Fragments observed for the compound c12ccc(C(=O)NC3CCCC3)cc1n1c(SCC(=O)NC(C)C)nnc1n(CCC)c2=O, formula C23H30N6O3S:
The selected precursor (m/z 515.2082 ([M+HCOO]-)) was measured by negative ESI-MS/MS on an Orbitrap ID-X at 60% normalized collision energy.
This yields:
30-100% at m/z 227.092 296.113.
5-30% at m/z 72.975 90.001 130.032 226.084 284.150 338.160.
0-5% at m/z 44.998 66.009 83.061 117.045 143.024 185.045 228.051 245.102 254.092 258.074 271.117 313.165.
